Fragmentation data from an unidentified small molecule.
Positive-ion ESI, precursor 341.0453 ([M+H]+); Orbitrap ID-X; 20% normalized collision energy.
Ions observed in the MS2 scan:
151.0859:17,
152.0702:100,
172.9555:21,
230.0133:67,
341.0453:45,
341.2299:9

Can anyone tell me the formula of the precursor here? C15H15Cl2N2O3+. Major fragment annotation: 230.0133 C10H10Cl2NO+, 172.9555 C7H3Cl2O+, 152.0702 C8H10NO2+. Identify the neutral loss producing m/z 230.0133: C5H5NO2. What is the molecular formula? C15H14Cl2N2O3. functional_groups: amide, benzene ring, furan, aryl chloride. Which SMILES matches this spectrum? O=C(NCCCNC(=O)c1cc(Cl)ccc1Cl)c1ccco1. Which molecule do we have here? N-{3-[(2,5-dichlorobenzoyl)amino]propyl}-2-furamide.
